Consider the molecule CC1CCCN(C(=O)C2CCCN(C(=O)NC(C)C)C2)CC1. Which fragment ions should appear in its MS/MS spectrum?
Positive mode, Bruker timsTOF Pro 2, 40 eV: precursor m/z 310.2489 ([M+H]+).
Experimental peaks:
mz,intensity,formula
84.081,49,C5H10N+
112.076,16,C6H10NO+
114.128,43,C7H16N+
126.128,20,C8H16N+
140.107,100,C8H14NO+
196.170,17,C12H22NO+
225.197,26,C13H25N2O+
251.176,31,C14H23N2O2+
CCS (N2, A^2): 180.0
